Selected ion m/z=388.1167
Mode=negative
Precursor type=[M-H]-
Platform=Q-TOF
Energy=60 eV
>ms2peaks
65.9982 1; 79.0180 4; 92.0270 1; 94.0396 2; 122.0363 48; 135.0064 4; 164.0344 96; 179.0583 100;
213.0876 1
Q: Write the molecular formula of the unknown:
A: C18H20ClN5O3
Q: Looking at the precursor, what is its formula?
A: C18H19ClN5O3-
Q: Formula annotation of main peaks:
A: 179.0583 C7H7N4O2-, 79.0180 C5H3O-
Q: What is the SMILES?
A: Cn1c(=O)c2c(ncn2CCCC(=O)NCc2cccc(Cl)c2)n(C)c1=O
